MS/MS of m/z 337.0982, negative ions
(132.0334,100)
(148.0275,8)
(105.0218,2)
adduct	[M-H]-
neutral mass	338.1049
formula	C14H18N4O4S
fragments	132.0334 C7H4N2O-
smiles	O=c1[nH]c2ccc(S(=O)(=O)N3CC(N4CCC(O)C4)C3)cc2[nH]1
instrument	Bruker timsTOF Pro 2
collision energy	60 eV
ccs	169.1
